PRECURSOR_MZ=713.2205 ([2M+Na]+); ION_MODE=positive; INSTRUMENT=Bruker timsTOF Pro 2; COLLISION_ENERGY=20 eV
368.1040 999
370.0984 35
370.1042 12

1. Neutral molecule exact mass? 345.1147
2. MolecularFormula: C17H19N3O3S
3. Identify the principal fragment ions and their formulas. 368.1040 C17H19N3NaO3S+
